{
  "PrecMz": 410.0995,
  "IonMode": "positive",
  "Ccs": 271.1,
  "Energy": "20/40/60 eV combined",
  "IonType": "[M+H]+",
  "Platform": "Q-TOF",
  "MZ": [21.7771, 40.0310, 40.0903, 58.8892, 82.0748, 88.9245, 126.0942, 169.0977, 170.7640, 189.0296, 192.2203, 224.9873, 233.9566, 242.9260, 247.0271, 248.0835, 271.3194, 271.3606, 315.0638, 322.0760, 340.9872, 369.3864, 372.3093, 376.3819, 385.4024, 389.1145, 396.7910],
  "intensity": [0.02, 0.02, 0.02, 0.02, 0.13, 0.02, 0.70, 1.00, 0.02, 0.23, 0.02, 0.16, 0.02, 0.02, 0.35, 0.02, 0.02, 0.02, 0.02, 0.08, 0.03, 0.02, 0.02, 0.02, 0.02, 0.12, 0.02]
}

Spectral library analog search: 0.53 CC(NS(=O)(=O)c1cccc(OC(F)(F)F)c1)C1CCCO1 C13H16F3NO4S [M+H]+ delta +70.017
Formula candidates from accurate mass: C15H18F3N3O5S (+0.7 ppm), C15H17Cl2N9O (-2.7 ppm), C13H18F2N5O6P (-9.9 ppm); 197 CHNOPSFCl formulas within 10 ppm
Elemental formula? C15H18F3N3O5S
SMILES: C(=O)(NC(N)=O)C1CCC(NS(=O)(=O)c2cccc(OC(F)(F)F)c2)CC1
